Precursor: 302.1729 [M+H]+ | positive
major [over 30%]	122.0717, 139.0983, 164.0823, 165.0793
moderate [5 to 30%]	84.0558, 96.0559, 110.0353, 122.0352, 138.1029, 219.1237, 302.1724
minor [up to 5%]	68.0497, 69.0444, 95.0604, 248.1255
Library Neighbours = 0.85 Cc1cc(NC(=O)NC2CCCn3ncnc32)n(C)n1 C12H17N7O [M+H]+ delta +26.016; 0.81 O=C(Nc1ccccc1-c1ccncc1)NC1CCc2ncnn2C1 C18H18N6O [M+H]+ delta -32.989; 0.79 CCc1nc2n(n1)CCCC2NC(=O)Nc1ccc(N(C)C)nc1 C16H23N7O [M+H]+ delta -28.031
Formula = C14H19N7O
Fragments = 164.0823 C8H10N3O+; 139.0983 C6H11N4+; 138.1029 C7H12N3+; 122.0717 C6H8N3+; 110.0353 C4H4N3O+
Smiles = O=C(Nc1ccnn1C1CCC1)NC1CCCn2ncnc21
Name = 1-(1-cyclobutyl-1H-pyrazol-5-yl)-3-{5H,6H,7H,8H-[1,2,4]triazolo[1,5-a]pyridin-8-yl}urea
Instrument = Bruker timsTOF Pro 2
Collision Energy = stepped 20/40/60 eV
Ccs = 171.4
